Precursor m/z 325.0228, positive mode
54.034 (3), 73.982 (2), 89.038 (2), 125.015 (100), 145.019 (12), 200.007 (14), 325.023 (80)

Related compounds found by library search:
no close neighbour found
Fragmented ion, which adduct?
[M+H]+
What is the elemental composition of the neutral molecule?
C14H13ClN2OS2
Double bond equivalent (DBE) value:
9
Output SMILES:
Cn1c(SCc2ccccc2Cl)nc2c(c1=O)SCC2
MS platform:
Orbitrap ID-X
CE:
merged NCE 20/45/60
